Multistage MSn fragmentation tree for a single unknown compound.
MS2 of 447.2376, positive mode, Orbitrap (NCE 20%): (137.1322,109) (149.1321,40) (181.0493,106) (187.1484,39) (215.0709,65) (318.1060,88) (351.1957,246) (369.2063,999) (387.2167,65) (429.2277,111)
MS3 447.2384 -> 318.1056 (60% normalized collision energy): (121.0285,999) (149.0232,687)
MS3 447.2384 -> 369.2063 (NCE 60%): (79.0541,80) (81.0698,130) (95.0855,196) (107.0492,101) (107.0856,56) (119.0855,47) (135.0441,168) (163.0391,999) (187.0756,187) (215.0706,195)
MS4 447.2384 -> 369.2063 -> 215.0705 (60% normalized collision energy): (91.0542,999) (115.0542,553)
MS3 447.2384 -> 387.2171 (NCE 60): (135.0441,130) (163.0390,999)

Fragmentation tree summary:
C25H35O7+ -(C2H6O3)-> C23H29O4+ -(C10H18O)-> C13H11O3+
C25H35O7+ -(C2H4O2)-> C23H31O5+
{"adduct": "[M+H]+", "formula": "C25H34O7", "smiles": "CC(=O)OC1C(O)CC2(C)C(CCC(C)C23Cc2c(O)cc(CO)c(C=O)c2O3)C1(C)C"}
